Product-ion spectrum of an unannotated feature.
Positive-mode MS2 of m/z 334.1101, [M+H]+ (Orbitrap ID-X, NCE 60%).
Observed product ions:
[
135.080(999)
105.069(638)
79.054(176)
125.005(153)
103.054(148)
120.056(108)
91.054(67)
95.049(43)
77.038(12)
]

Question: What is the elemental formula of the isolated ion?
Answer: C17H20NO4S+
Question: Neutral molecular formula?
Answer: C17H19NO4S
Question: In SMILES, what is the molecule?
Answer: COc1ccc(C(C)NC(=O)COC(=O)c2sccc2C)cc1
